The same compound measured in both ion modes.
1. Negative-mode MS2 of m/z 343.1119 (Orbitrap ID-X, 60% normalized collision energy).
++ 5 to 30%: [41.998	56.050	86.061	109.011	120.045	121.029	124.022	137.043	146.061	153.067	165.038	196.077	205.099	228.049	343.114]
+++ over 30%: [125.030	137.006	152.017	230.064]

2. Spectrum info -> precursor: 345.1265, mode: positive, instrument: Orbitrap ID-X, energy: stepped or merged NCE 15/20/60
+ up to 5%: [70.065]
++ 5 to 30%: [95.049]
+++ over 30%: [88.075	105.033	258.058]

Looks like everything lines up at 344.1192 from 343.1119 as [M-H]-, 344.1192 from 345.1265 as [M+H]+ neutral.
formula: C18H20N2O3S
fragments: from the [M+H]+ precursor, 258.058 C14H12NO2S+; 105.033 C7H5O+; 88.075 C4H10NO+; 70.065 C4H8N+
smiles: Cc1sc(NC(=O)c2ccccc2)c(C(=O)N2CCOCC2)c1C
